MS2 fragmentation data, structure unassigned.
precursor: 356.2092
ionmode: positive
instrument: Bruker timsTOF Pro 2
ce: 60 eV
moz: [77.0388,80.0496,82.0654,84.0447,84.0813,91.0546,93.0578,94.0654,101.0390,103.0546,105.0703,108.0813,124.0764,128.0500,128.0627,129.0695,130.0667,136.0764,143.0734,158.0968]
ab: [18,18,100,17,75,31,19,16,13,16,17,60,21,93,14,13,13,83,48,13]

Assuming [M+H]+, subtracting the adduct gives 356.2092 - 1.0073 = 355.2019 Da for the neutral.
Of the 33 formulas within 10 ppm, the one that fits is C19H25N5O2 (+3.1 ppm, RDBE 10).
Subformula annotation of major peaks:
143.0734 C10H9N+, loss of C9H17N4O2
136.0764 C8H10NO+, loss of C11H16N4O
128.0500 C9H6N+, loss of C10H20N4O2
108.0813 C7H10N+, loss of C12H16N4O2
91.0546 C7H7+, loss of C12H19N5O2; benzyl/tropylium
84.0813 C5H10N+, loss of C14H16N4O2; tetrahydropyridinium (piperidine type)
82.0654 C5H8N+, loss of C14H18N4O2
Parts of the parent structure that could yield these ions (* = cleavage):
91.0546 *C(*)c1ccccc1
84.0813 *C1CCNCC1
82.0654 *C1CCNCC1
Structure: Cc1c(C(=O)N2CCOC(c3ccccc3)C2)nnn1C1CCNCC1 (C19H25N5O2).
